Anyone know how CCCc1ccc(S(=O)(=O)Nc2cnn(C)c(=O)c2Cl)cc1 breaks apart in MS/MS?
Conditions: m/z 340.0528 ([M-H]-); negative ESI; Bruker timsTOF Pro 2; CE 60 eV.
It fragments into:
m/z 72.9716=0.994 | 120.0196=1.000 | 130.0423=0.203 | 134.0981=0.142 | 157.0045=0.177 | 158.0122=0.681 | 168.0452=0.370 | 198.0587=0.212.
Collision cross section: 180.1
